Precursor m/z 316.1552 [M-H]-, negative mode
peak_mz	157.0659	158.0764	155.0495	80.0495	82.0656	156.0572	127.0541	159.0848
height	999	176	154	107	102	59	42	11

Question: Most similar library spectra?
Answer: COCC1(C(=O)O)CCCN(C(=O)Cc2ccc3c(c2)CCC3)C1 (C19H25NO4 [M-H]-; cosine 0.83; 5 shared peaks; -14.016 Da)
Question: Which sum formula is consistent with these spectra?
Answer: C18H23NO4
Question: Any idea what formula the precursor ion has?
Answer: C18H22NO4-
Question: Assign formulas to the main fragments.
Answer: 157.0659 C11H9O-; 155.0495 C11H7O-; 80.0495 C5H6N-
Question: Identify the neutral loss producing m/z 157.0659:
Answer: C7H13NO3
Question: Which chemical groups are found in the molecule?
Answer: carboxylic acid, amide, methoxy, benzene ring, pyrrolidine
Question: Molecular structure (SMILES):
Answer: COCC1(C(=O)O)CCCN1C(=O)Cc1ccc2c(c1)CCC2
Question: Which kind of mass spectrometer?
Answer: Bruker timsTOF Pro 2
Question: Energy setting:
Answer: 60 eV
Question: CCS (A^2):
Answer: 181.7
